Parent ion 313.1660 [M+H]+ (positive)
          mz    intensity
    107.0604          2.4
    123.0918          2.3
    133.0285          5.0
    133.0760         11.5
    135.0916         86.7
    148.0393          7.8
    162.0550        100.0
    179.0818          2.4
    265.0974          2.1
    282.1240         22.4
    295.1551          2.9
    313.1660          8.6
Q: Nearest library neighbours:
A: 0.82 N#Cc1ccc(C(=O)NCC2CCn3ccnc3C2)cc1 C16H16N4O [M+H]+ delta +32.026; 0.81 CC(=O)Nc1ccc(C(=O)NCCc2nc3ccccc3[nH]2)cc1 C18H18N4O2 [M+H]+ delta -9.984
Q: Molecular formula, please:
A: C17H20N4O2
Q: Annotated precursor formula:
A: C17H21N4O2+
Q: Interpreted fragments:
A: 282.1240 C16H16N3O2+, 162.0550 C9H8NO2+, 148.0393 C8H6NO2+, 135.0916 C8H11N2+, 133.0760 C8H9N2+
Q: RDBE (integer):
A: 10
Q: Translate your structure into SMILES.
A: CNC(=O)c1cccc(C(=O)N2CCCCC2c2ccn[nH]2)c1
Q: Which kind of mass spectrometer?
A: Orbitrap ID-X
Q: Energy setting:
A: NCE 30%
